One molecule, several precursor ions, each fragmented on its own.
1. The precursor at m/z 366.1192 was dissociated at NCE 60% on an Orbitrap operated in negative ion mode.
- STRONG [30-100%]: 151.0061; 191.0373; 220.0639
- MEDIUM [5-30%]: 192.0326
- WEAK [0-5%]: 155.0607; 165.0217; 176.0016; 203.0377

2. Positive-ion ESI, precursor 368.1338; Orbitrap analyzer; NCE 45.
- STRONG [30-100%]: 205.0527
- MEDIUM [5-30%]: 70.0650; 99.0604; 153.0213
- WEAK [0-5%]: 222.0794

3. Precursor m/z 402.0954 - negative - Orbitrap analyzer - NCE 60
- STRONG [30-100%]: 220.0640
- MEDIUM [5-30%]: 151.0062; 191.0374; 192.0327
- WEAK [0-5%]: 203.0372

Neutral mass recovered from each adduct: 367.1265 from 366.1192 as [M-H]-, 367.1265 from 368.1338 as [M+H]+, 367.1260 from 402.0954 as [M+Cl]-.
Formula	C18H20ClF2N3O
Fragments	from the [M+H]+ precursor, 222.0794 C11H13ClN3+; 205.0527 C11H10ClN2+; 153.0213 C7H6ClN2+; 99.0604 C6H8F+; 70.0650 C4H8N+
Smiles	O=C(C1CCC(F)(F)CC1)N1CCCC1c1nc2ccc(Cl)cc2[nH]1
